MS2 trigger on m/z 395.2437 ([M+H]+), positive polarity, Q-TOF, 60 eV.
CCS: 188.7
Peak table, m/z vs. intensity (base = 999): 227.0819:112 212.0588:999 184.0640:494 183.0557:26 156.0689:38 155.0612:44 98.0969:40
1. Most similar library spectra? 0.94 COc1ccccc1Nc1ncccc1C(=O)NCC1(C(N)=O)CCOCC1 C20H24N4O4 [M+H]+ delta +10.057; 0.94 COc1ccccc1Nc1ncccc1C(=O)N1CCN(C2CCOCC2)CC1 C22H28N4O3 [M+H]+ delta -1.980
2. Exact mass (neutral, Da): 394.2369
3. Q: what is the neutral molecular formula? C23H30N4O2
4. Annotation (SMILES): c1ccc(Nc2ncccc2C(=O)N2CCCC(N3CCCC3)CC2)c(OC)c1
